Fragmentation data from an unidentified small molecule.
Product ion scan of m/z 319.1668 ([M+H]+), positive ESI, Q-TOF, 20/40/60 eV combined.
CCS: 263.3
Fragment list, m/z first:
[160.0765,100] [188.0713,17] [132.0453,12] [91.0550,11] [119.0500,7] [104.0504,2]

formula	C17H22N2O4
smiles	CC(C)CC(NC(=O)C(C)N1Cc2ccccc2C1=O)C(=O)O
